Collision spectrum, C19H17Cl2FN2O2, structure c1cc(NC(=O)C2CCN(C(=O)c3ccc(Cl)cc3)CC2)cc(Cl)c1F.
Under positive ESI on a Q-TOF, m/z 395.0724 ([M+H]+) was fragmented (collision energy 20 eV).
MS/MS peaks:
395.072	100	C19H18Cl2FN2O2+
138.995	65
250.063	48	C13H13ClNO2+
222.069	42
239.077	5
196.034	5	C10H8ClFN+
